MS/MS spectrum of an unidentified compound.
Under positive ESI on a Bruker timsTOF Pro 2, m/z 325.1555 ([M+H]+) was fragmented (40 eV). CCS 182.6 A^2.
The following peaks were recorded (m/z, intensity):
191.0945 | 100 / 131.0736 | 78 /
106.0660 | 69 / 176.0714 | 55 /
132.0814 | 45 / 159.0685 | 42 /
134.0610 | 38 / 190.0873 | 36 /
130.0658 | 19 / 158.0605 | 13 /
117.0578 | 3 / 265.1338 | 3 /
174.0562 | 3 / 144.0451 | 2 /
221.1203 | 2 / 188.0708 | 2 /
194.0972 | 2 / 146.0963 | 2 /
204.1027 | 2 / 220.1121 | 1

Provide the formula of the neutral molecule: C19H20N2O3. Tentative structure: COC(=O)c1cccc2c1CCCN2Cc1ccc(C(N)=O)cc1.
